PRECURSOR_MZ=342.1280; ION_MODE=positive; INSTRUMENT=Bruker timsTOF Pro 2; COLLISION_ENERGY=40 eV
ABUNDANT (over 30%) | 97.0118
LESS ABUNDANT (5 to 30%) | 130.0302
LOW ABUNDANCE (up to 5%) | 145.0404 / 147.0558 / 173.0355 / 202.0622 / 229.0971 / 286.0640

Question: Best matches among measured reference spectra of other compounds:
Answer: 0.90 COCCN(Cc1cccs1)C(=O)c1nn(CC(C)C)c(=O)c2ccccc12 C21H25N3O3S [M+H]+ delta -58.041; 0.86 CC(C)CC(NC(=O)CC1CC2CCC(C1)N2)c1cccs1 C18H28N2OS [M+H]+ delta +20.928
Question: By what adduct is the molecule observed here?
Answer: [M+H]+
Question: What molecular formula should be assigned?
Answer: C18H19N3O2S
Question: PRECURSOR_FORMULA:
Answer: C18H20N3O2S+
Question: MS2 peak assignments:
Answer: 173.0355 C9H5N2O2+; 147.0558 C8H7N2O+; 145.0404 C8H5N2O+; 130.0302 C8H4NO+; 97.0118 C5H5S+
Question: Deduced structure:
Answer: c1cccc2c(C(=O)NCc3cccs3)nn(CCCC)c(=O)c12
